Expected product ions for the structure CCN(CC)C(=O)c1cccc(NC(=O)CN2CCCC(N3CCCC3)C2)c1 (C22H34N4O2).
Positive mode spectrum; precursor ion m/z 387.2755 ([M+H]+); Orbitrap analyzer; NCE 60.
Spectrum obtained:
42.0337  0.02 = C2H4N+, 84.0804  0.05 = C5H10N+, 96.0805  1.00 = C6H10N+, 112.0754  0.07 = C6H10NO+, 124.0753  0.06 = C7H10NO+, 132.0444  0.03 = C8H6NO+, 146.0234  0.05 = C8H4NO2+, 189.0658  0.06 = C10H9N2O2+, 205.1333  0.04 = C12H17N2O+
